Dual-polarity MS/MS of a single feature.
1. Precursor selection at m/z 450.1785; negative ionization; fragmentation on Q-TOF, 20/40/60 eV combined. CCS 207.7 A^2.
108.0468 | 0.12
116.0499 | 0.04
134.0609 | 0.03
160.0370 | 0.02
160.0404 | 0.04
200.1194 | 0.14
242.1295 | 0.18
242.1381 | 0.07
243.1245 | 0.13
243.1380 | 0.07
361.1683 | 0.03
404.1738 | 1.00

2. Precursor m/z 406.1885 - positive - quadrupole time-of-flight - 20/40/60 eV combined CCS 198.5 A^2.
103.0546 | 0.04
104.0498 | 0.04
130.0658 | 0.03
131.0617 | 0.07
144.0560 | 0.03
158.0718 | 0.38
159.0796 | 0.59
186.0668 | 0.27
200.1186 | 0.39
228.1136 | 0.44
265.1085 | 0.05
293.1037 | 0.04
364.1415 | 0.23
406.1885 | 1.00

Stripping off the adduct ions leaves 405.1803 from 450.1785 as [M+HCOO]-; 405.1812 from 406.1885 as [M+H]+.
Question: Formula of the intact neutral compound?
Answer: C22H23N5O3
Question: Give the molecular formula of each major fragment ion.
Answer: from the [M+HCOO]- precursor, 404.1738 C22H22N5O3-, 243.1245 C13H15N4O-, 242.1295 C14H16N3O-, 200.1194 C12H14N3-, 108.0468 C6H6NO-
Question: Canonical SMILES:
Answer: NC(=O)C1CN(C(=O)c2cc(C3CC3)nc3c2cnn3C(C)C)c2ccccc2O1
